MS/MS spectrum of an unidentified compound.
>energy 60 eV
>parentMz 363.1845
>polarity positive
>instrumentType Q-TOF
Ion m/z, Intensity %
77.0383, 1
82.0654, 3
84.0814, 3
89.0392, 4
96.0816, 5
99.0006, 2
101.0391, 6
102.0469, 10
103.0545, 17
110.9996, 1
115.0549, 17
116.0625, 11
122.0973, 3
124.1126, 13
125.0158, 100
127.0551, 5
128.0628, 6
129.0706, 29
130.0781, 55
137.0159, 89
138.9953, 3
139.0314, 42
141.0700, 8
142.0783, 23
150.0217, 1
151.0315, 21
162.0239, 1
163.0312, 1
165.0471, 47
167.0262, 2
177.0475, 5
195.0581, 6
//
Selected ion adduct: [M+H]+. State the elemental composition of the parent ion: C20H28ClN2O2+. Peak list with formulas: 165.0471 C10H10Cl+, 139.0314 C8H8Cl+, 137.0159 C8H6Cl+, 130.0781 C10H10+, 125.0158 C7H6Cl+. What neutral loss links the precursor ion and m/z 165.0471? C10H18N2O2. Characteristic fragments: 125.0158 = chlorobenzyl. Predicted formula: C20H27ClN2O2. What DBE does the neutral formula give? 8. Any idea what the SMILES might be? O=C(NC1CCN(C2CC2)CC1)C1(c2ccc(Cl)cc2)CCOCC1.
